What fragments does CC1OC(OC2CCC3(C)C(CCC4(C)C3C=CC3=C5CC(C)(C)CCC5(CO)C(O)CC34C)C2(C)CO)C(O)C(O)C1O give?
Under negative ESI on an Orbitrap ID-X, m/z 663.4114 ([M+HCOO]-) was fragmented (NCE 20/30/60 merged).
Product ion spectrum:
44.998	92
59.013	100
69.034	4
71.013	17
73.029	7
85.029	31
89.024	9
97.029	6
99.045	7
101.024	15
145.050	41
354.105	8
617.405	88
663.411	82
